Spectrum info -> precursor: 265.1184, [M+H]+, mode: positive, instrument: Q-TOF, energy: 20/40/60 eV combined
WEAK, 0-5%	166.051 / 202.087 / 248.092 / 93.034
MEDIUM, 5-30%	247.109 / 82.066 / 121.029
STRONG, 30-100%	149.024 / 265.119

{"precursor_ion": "C13H17N2O4+", "neutral_losses": "H2O (water) to 247.109", "formula": "C13H16N2O4", "rdbe": "7", "name": "N-[(4-hydroxypyrrolidin-3-yl)methyl]-1,3-dioxaindane-4-carboxamide", "smiles": "O=C(NCC1CNCC1O)c1cccc2c1OCO2"}
